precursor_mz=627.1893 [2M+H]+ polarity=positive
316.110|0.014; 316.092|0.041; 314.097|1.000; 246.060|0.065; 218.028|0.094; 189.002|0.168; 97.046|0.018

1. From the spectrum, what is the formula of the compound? C13H16FN3O3S
2. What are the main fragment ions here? 246.060 C10H13FNO3S+, 218.028 C8H9FNO3S+
3. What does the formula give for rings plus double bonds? 7
4. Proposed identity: 5-fluoro-N-[3-(1H-imidazol-1-yl)propyl]-2-methoxybenzene-1-sulfonamide
5. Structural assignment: COc1ccc(F)cc1S(=O)(=O)NCCCn1ccnc1
6. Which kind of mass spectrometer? Bruker timsTOF Pro 2
7. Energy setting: stepped 20/40/60 eV
8. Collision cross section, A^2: 233.4
